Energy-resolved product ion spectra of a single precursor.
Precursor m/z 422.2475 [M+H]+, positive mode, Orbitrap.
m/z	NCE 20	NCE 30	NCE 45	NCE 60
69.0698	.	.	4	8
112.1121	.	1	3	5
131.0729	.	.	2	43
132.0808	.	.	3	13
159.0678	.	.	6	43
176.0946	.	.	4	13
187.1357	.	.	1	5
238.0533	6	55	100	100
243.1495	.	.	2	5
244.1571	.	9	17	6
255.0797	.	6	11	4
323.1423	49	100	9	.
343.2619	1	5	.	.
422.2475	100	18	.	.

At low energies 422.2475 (C22H36N3O3S+) dominates the spectrum; 238.0533 (C11H12NO3S+) does so at high energies.
1. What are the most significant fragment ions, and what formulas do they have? 323.1423 C16H23N2O3S+; 255.0797 C11H15N2O3S+; 244.1571 C15H20N2O+; 238.0533 C11H12NO3S+; 176.0946 C10H12N2O+; 159.0678 C10H9NO+; 132.0808 C9H10N+; 131.0729 C9H9N+
2. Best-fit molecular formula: C22H35N3O3S
3. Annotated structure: CC1CCN(C(CNC(=O)c2ccc3c(c2)CCCN3S(C)(=O)=O)C(C)C)CC1
